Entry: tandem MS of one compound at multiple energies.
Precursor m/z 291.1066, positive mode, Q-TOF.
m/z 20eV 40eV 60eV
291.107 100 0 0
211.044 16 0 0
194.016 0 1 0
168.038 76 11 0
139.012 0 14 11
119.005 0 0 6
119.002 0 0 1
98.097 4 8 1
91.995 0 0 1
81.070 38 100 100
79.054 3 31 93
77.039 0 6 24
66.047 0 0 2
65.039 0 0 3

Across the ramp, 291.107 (C11H14F3N4O2+) is the base peak at the low end and 81.070 (C6H9+) at the high end.
Adduct: [M+H]+
Fragments: 211.044 C5H6F3N4O2+, 168.038 C4H5F3N3O+, 139.012 C3H2F3N2O+, 81.070 C6H9+, 79.054 C6H7+, 77.039 C6H5+
Formula: C11H13F3N4O2
Smiles: CC1(NC(=O)NCc2nc(C(F)(F)F)no2)CC=CC1
Name: 3-(1-methylcyclopent-3-en-1-yl)-1-{[3-(trifluoromethyl)-1,2,4-oxadiazol-5-yl]methyl}urea
